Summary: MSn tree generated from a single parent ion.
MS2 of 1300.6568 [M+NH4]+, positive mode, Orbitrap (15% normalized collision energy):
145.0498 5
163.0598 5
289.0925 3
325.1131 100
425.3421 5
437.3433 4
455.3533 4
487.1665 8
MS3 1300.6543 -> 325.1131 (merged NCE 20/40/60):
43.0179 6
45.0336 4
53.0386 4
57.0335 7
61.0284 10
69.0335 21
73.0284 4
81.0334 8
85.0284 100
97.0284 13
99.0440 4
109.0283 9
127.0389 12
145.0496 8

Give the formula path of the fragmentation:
C60H102NO29+ -(C48H81NO19)-> C12H21O10+
1. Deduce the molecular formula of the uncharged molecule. C60H98O29
2. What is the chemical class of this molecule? Lipids and lipid-like molecules > Prenol lipids > Terpene glycosides
3. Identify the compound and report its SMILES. CC1(C)CC2C3=CCC4C5(C)CCC(OC6OC(CO)C(O)C(OC7OC(CO)C(O)C(OC8OC(CO)C(O)C(OC9OC(COC%10OC(CO)C(O)C(O)C%10O)C(O)C(O)C9O)C8O)C7O)C6O)C(C)(C)C5CCC4(C)C3(C)CCC2(C(=O)O)CC1O
